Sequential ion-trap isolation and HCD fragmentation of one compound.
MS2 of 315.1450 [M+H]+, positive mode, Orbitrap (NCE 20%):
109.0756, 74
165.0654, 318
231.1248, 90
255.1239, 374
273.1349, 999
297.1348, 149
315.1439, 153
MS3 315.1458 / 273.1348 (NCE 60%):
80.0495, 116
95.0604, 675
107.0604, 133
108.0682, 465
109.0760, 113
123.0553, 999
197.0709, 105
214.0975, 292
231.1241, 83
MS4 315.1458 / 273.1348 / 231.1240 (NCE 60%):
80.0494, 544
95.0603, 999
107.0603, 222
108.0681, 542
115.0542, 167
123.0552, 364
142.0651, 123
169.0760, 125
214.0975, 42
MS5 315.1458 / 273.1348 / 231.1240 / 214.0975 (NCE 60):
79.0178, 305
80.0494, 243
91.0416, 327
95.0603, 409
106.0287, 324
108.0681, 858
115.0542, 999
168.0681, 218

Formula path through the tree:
C16H19N4O3+, minus C2H2O gives C14H17N4O2+, minus C2H2O gives C12H15N4O+, minus H3N gives C12H12N3O+
What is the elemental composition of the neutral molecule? C16H18N4O3. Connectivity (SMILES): CC(=O)Nc1ccc(Oc2ccc(NC(C)=O)c(N)c2)cc1N.
